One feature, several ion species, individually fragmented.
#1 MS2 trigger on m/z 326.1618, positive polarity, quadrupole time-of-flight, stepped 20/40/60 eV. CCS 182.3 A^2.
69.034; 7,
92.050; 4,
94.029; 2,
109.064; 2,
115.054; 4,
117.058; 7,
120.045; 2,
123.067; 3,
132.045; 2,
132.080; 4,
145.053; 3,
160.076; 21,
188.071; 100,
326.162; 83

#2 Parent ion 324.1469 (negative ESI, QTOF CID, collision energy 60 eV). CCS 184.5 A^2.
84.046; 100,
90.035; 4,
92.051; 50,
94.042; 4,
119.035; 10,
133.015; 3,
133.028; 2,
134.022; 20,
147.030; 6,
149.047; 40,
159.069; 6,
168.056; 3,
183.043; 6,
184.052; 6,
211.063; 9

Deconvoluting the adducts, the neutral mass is 325.1545 from 326.1618 as [M+H]+, 325.1542 from 324.1469 as [M-H]-.
Formula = C17H19N5O2
Fragments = from the [M+H]+ precursor, 188.071 C11H10NO2+; 160.076 C10H10NO+; 117.058 C8H7N+; 92.050 C6H6N+; 69.034 C4H5O+
Smiles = CN(C)c1ncncc1NC(=O)c1cccc(NC(=O)C2CC2)c1
Name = 3-cyclopropaneamido-N-[4-(dimethylamino)pyrimidin-5-yl]benzamide
